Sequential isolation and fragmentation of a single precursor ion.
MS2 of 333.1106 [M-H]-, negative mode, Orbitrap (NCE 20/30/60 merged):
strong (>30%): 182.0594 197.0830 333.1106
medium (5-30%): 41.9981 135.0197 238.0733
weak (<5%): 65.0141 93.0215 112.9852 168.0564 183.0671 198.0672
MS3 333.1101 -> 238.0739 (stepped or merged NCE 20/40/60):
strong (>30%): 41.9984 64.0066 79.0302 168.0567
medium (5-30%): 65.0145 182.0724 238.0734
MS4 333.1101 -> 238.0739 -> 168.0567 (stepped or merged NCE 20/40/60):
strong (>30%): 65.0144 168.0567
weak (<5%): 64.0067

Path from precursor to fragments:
C17H13N6O2- -(C5H5NO)-> C12H8N5O- -(C2H2N2O)-> C10H6N3-
{"formula": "C17H14N6O2", "smiles": "n1c(-c2ccccc2)c2c(NC(=O)c3cncc(O)c3)[nH]nc2n1C"}
